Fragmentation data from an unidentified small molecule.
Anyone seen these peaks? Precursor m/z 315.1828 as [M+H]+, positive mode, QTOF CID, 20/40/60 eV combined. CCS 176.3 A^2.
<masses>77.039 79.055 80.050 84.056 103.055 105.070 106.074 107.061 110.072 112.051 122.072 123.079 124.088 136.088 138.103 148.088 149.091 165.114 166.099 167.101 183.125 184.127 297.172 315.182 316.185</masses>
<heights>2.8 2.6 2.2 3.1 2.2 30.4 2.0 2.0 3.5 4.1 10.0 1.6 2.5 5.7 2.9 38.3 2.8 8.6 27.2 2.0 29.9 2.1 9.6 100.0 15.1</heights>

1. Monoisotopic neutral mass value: 314.1743
2. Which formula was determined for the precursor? C17H23N4O2+
3. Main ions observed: 183.125 C8H15N4O+, 166.099 C8H12N3O+, 148.088 C8H10N3+, 122.072 C6H8N3+, 105.070 C8H9+
4. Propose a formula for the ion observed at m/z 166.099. C8H12N3O+
5. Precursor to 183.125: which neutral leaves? C9H8O
6. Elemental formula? C17H22N4O2
7. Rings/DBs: 9
8. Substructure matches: amide, benzene ring
9. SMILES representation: Cc1n[nH]c(C2CCC(CNC(=O)Cc3ccccc3C)O2)n1
10. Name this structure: N-{[(2R,5S)-5-(3-methyl-1H-1,2,4-triazol-5-yl)oxolan-2-yl]methyl}-2-(2-methylphenyl)acetamide
